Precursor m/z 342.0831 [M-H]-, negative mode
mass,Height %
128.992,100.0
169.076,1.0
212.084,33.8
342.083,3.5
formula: C18H15ClFN3O
name: 5-chloro-2-fluoro-N-[2-(1-phenyl-1H-pyrazol-4-yl)ethyl]benzamide
smiles: O=C(NCCc1cnn(-c2ccccc2)c1)c1cc(Cl)ccc1F
instrument: Bruker timsTOF Pro 2
collision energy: 20/40 eV combined
ccs: 180.7
